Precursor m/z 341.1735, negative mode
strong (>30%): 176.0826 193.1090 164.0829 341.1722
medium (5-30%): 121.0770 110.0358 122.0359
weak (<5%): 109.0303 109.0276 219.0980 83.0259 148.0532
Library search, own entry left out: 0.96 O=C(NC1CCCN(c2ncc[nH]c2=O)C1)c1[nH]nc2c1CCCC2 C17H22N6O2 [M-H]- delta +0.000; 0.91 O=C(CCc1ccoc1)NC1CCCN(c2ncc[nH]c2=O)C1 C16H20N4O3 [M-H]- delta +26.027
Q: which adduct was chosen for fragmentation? [M+Cl]-
From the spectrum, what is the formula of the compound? C16H26N4O2
What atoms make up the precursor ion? C16H26ClN4O2-
What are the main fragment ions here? 176.0826 C9H10N3O-, 164.0829 C8H10N3O-, 121.0770 C7H9N2-
Which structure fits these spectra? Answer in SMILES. CCOC(=O)c1cnc(N(C)C2CCN(C)C(C)C2)nc1C
MS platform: Bruker timsTOF Pro 2
Energy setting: 40 eV
CCS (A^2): 186.0
